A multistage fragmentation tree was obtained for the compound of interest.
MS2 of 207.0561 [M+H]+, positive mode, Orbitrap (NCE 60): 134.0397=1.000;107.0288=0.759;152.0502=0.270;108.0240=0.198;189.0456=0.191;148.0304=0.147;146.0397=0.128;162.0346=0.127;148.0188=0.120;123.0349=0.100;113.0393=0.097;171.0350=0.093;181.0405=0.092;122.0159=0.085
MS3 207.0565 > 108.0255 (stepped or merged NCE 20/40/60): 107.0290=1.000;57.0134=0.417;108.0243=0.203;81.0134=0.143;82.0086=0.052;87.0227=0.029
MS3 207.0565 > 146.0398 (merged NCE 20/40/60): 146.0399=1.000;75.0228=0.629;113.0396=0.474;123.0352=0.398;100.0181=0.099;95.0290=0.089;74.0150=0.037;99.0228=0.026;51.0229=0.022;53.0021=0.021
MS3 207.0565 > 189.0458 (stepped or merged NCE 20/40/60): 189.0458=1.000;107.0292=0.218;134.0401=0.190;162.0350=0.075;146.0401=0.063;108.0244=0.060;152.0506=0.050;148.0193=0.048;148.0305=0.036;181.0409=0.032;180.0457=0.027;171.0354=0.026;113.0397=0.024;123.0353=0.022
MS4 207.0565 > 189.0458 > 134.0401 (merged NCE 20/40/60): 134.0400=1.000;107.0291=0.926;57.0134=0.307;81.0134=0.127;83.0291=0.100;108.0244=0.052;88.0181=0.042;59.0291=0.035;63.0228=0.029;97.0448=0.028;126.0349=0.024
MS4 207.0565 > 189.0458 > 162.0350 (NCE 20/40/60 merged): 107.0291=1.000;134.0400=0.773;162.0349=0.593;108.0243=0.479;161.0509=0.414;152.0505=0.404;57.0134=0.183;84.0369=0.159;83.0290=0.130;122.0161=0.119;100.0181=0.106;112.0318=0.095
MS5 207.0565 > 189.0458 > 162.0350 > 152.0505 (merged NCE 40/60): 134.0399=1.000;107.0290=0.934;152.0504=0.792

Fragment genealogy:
C10H8FN2O2+ -(CH3NO2)-> C9H5FN+
C10H8FN2O2+ -(H2O)-> C10H6FN2O+ -(C2HNO)-> C8H5FN+
C10H8FN2O2+ -(H2O)-> C10H6FN2O+ -(CHN)-> C9H5FNO+
1. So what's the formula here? C10H7FN2O2
2. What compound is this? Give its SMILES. O=C(O)c1cc(F)ccc1-n1cccn1
3. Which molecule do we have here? 5-FLUORO-2-(1H-PYRAZOL-1-YL)BENZOIC ACID
